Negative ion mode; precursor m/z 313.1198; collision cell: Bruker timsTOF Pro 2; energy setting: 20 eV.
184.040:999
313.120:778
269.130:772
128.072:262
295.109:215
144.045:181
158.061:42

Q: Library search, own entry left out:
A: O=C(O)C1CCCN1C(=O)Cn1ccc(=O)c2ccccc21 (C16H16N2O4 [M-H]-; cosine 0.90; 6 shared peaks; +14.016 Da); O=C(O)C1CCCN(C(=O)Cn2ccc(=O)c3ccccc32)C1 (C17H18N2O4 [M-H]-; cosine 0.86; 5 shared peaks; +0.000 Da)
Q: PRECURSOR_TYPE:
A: [M-H]-
Q: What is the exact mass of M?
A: 314.1267
Q: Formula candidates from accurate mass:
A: C17H18N2O4 (+1.3 ppm), C11H24Cl2N4O2 (-1.8 ppm), C15H23O5P (-3.9 ppm), C17H19ClN4 (-8.7 ppm); 48 CHNOPSFCl formulas within 10 ppm
Q: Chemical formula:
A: C17H18N2O4
Q: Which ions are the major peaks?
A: 295.109 C17H15N2O3-; 269.130 C16H17N2O2-; 184.040 C11H6NO2-; 144.045 C9H6NO-; 128.072 C6H10NO2-
Q: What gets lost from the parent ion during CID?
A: H2O (water) to 295.109, CO2 (carbon dioxide) to 269.130
Q: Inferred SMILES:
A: O=C(O)C1CCCCN1C(=O)Cn1ccc(=O)c2ccccc21
Q: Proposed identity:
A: (2R)-1-[2-(4-oxo-1,4-dihydroquinolin-1-yl)acetyl]piperidine-2-carboxylic acid
